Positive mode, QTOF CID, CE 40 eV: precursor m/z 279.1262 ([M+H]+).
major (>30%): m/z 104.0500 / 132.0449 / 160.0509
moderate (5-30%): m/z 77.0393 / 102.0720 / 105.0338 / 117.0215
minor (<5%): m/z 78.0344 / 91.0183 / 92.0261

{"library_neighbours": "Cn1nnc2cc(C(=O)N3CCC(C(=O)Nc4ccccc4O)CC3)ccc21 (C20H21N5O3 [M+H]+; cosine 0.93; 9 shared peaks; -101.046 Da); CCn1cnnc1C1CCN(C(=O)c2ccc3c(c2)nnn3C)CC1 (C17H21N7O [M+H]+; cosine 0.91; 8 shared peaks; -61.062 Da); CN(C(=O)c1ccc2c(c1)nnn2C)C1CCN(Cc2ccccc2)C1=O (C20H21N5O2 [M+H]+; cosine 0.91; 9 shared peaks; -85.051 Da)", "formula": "C13H15FN4O2", "fragments": "160.0509 C8H6N3O+; 105.0338 C7H5O+; 102.0720 C5H9FN+; 78.0344 C5H4N+", "groups": "amide, alcohol, benzene ring, pyrrolidine", "smiles": "Cn1nnc2cc(C(=O)N3CC(F)CC3CO)ccc21", "name": "[(2S,4S)-4-fluoro-1-(1-methyl-1H-1,2,3-benzotriazole-5-carbonyl)pyrrolidin-2-yl]methanol"}
